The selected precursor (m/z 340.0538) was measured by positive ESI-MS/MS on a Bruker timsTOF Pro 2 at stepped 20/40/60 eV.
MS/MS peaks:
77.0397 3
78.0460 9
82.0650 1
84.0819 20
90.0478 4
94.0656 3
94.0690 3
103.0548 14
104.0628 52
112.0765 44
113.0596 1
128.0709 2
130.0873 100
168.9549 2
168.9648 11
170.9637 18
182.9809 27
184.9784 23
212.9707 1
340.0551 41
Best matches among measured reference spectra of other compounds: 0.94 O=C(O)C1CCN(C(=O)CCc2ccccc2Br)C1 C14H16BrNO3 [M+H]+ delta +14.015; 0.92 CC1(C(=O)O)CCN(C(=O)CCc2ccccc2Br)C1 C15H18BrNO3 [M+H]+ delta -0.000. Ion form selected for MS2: [M+H]+. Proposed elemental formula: C15H18BrNO3. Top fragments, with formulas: 182.9809 C8H8Br+; 130.0873 C6H12NO2+; 112.0765 C6H10NO+; 104.0628 C8H8+; 84.0819 C5H10N+. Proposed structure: C(=O)(O)C1CCN(C(=O)CCc2ccccc2Br)CC1. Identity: 1-[3-(2-bromophenyl)propanoyl]piperidine-4-carboxylic acid.
